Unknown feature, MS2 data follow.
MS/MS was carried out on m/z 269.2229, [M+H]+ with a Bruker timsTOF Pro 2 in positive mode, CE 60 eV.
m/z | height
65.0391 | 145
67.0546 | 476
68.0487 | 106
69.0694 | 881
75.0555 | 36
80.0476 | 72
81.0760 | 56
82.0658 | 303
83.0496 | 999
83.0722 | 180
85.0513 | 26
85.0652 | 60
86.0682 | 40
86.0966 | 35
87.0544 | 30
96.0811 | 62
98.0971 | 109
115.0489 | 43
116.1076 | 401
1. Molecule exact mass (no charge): 268.2151
2. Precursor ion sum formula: C15H29N2O2+
3. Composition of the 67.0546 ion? C5H7+
4. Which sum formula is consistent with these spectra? C15H28N2O2
5. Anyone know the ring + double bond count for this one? 3
6. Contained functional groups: urea
7. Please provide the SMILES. CCC1(CNC(=O)N(C)CC2CCOC2)CCCC1
